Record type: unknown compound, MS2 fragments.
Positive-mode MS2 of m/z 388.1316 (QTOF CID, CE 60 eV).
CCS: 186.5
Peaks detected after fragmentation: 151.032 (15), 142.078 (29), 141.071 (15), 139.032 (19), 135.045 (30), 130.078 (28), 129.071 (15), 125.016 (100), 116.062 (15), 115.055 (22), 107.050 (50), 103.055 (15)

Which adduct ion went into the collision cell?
[M+H]+
Formula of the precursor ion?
C21H23ClNO4+
Determine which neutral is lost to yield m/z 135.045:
C13H16ClNO2
Give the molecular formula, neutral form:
C21H22ClNO4
Functional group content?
carboxylic acid, amide, benzene ring, aryl chloride
SMILES:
c1(C2(C(=O)N(C)Cc3ccc(C(=O)O)cc3)CCOCC2)ccccc1Cl
